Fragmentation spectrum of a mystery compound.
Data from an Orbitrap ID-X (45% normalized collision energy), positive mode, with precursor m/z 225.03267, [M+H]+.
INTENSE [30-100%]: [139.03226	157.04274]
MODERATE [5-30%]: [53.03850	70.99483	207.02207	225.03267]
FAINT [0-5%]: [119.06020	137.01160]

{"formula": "C9H8N2O3S", "smiles": "OC(=O)c1cnc2sc(C)c(C)n2c1=O"}
